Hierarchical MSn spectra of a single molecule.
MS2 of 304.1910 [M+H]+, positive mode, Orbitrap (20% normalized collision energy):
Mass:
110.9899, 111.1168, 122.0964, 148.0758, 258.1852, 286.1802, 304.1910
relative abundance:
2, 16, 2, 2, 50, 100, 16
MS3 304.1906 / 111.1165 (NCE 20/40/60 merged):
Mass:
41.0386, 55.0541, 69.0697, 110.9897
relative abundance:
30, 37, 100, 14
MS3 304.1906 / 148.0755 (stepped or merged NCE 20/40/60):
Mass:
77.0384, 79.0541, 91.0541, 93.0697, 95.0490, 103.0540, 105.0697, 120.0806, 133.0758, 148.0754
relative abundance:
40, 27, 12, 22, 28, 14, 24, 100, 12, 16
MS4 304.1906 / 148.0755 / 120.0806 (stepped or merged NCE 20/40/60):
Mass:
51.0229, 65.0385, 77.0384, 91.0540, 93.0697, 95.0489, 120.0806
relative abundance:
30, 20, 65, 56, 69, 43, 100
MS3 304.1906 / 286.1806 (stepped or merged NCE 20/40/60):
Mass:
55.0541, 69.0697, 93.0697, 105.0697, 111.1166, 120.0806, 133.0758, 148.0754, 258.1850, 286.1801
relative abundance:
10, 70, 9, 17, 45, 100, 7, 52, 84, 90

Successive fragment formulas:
C18H26NO3+, minus C10H11NO3 gives C8H15+
C18H26NO3+, minus C9H16O2 gives C9H10NO+, minus CO gives C8H10N+
C18H26NO3+, minus H2O gives C18H24NO2+
{"formula": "C18H25NO3", "smiles": "c1cc(C)c(C)cc1NC(=O)C1CCC(C)(C(=O)O)C1(C)C"}
